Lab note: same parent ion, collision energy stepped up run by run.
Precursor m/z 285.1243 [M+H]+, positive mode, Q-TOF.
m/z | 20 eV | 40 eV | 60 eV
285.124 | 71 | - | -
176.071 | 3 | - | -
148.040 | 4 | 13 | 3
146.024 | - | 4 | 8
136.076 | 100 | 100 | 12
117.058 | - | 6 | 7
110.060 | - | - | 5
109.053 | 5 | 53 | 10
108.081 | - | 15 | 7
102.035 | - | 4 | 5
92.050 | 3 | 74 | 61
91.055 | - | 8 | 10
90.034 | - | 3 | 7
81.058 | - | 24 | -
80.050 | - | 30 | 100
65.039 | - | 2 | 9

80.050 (C5H6N+) becomes the base peak at high energy, while 136.076 (C8H10NO+) holds that role at low energy.
Key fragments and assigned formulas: 148.040 C8H6NO2+, 136.076 C8H10NO+, 109.053 C6H7NO+, 108.081 C7H10N+, 92.050 C6H6N+, 81.058 C5H7N+, 80.050 C5H6N+. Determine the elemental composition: C16H16N2O3. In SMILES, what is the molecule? COc1cc(C#N)ccc1OCCn1ccc(C)cc1=O.
